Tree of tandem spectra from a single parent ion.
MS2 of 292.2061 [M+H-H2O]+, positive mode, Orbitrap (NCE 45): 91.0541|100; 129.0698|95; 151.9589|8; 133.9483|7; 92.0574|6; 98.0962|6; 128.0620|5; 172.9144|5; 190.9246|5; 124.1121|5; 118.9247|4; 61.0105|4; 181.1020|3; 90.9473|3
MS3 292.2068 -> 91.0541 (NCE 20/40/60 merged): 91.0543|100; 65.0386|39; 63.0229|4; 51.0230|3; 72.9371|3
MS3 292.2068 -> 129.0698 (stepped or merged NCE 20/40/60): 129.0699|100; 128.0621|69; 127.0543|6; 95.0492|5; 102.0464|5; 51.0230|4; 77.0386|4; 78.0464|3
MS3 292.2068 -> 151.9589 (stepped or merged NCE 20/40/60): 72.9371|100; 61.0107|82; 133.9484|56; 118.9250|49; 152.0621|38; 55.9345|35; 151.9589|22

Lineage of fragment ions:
C21H26N+ -(C14H19N)-> C7H7+
C21H26N+ -(C11H17N)-> C10H9+
Molecular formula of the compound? C21H27NO. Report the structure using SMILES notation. c1ccc(C(O)(CCCN2CCCCC2)c2ccccc2)cc1. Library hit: Diphenidol.
